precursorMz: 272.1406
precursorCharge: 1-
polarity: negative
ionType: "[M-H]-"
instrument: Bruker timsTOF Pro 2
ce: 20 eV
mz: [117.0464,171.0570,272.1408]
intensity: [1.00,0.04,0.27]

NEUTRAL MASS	273.1477
FORMULA	C15H19N3O2
PRECURSOR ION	C15H18N3O2-
SMILES	N#Cc1ccc(NC(=O)CCN2CCCC2CO)cc1
